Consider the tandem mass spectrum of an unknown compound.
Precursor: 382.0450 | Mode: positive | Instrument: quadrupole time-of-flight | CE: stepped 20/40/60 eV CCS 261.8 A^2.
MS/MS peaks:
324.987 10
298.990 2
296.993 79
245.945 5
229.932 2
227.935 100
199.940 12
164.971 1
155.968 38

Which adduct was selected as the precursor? [M+H]+. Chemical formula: C16H16ClN3O2S2. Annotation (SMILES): C1(C(=O)NC2CC2)CCCN1C(=O)c1csc(-c2ccc(Cl)s2)n1.
